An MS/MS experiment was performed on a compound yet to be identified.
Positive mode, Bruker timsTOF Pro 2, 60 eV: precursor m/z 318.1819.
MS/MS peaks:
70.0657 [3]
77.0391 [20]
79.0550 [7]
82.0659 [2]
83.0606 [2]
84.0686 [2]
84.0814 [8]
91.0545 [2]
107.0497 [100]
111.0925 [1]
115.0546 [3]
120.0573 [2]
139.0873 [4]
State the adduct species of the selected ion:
[M+H]+
Best-fit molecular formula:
C17H23N3O3
What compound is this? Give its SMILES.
CC(Cc1ccc(O)cc1)NC(=O)N1CCN(C2CC2)C(=O)C1
